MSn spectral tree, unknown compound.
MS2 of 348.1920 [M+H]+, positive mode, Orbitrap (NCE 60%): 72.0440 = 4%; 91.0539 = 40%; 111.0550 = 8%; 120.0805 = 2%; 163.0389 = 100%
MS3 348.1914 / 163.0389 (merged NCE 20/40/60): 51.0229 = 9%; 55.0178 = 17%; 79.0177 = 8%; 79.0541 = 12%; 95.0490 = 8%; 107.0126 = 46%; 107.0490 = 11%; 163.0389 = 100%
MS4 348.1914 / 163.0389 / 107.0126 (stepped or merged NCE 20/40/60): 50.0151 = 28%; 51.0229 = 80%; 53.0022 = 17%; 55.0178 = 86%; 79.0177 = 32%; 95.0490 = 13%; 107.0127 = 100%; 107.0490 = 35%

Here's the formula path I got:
C18H26N3O4+, minus C9H19N3O gives C9H7O3+, minus C3H4O gives C6H3O2+
Q: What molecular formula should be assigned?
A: C18H25N3O4
Q: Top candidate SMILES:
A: CN(C)C(=O)N1CCC(CNC(=O)c2cccc3c2OCCO3)CC1
